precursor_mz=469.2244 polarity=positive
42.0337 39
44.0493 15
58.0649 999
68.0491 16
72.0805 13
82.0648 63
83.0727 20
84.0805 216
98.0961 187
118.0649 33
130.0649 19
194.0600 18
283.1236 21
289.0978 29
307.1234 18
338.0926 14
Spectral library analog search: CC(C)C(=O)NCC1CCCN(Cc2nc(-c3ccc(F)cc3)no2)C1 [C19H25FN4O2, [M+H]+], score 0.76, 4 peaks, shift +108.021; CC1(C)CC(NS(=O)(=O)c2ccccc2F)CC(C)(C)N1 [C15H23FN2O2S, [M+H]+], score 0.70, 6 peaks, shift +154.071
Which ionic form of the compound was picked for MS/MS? [M+H]+
neutral_monoisotopic_mass: 468.2161
Possible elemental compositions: C23H37ClF3O2P (-0.1 ppm), C25H37FO3S2 (+0.7 ppm), C28H28N4O3 (+2.1 ppm); 98 CHNOPSFCl formulas within 5 ppm
Predicted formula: C28H28N4O3
Peak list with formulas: 58.0649 C3H8N+; 42.0337 C2H4N+
Signature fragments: 58.0649 = dimethyliminium
Name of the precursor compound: Ruboxistaurin
Please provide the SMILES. CN(C)CC1CCn2cc(c3ccccc32)C2=C(C(=O)NC2=O)c2cn(c3ccccc23)CCO1
MS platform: Orbitrap ID-X
Collision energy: NCE 60%
